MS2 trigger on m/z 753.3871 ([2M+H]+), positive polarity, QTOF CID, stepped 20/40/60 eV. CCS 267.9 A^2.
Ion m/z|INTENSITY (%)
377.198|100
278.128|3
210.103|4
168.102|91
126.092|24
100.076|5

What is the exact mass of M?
376.1899
So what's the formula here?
C22H24N4O2
Label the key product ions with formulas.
377.198 C22H25N4O2+, 210.103 C13H12N3+, 168.102 C9H14NO2+, 126.092 C7H12NO+, 100.076 C5H10NO+
Exam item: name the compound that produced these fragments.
N-[2-(1H-1,3-benzodiazol-2-yl)phenyl]-3-(2-oxopiperidin-1-yl)butanamide
Molecular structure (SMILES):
CC(CC(=O)Nc1ccccc1-c1nc2ccccc2[nH]1)N1CCCCC1=O
